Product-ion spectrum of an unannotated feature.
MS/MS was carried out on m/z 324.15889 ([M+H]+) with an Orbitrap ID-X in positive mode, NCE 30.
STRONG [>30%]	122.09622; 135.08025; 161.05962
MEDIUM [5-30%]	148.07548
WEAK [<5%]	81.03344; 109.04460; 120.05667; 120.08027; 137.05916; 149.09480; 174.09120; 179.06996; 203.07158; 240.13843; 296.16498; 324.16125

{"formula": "C20H21NO3", "smiles": "COc1ccc(C2CC(=O)N(c3ccc(C)cc3C)C(=O)C2)cc1"}
